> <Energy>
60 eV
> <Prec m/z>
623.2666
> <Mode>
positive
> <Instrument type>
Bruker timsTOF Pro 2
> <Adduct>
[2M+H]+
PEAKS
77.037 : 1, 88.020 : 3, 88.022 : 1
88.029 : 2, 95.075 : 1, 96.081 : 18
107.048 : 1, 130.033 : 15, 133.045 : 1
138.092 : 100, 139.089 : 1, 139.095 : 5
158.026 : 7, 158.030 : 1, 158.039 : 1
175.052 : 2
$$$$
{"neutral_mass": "311.1304", "formula": "C14H21N3O3S", "smiles": "C(C)(C)(NC(=O)C1CSCN1C(C)=O)c1c(C)noc1C"}
